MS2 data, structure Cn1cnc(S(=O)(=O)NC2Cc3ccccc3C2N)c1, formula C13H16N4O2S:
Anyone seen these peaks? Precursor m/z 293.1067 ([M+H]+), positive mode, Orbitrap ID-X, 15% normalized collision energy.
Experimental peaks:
Large, above 30% of base peak: 130.0652 [C9H8N+]	276.0808 [C13H14N3O2S+]	83.0603 [C4H7N2+] | Medium, 5-30%: 212.1186	131.0730 [C9H9N+]	145.0068 [C4H5N2O2S+]	131.0275 | Small, below 5%: 293.1073 [C13H17N4O2S+]	147.0224 [C4H7N2O2S+]
